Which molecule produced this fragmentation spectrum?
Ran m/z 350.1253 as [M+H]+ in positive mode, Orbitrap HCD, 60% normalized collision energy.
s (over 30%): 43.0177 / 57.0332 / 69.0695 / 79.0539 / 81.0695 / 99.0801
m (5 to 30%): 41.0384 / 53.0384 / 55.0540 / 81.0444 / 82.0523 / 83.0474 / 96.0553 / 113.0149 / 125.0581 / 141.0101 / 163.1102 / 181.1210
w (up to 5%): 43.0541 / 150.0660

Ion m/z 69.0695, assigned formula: C5H9+. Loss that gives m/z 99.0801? C11H10ClN3O2. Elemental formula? C17H20ClN3O3. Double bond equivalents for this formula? 9. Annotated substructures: amide; benzene ring; pyrazole; aryl chloride. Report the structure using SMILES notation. c1c(NC(=O)COc2ccc(Cl)cc2)cnn1CC1CCOCC1.
